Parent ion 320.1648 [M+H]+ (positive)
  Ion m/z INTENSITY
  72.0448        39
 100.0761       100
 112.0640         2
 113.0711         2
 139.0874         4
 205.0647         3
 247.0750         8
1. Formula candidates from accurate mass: C18H22FNO3 (-2.7 ppm), C13H25N3O4S (+3.0 ppm), C9H24F2N5O3P (-3.0 ppm); 32 CHNOPSFCl formulas within 10 ppm
2. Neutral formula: C13H25N3O4S
3. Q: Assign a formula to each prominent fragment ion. 247.0750 C9H15N2O4S+, 139.0874 C7H11N2O+, 100.0761 C5H10NO+, 72.0448 C3H6NO+
4. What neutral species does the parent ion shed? C4H11N (diethylamine) to 247.0750
5. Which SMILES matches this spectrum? CCN(CC)C(=O)NC1CS(=O)(=O)CC1N1CCOCC1
6. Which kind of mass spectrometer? Bruker timsTOF Pro 2
7. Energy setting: 40 eV
8. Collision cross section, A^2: 172.6
